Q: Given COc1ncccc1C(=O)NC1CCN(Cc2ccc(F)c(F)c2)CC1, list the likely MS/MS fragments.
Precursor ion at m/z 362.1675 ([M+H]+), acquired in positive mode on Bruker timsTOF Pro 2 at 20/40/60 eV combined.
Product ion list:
* 78.0346	9
* 80.0503	4
* 101.0198	2
* 106.0292	2
* 108.0449	3
* 127.0360	83
* 136.0397	57
* 210.1094	30
* 362.1683	100
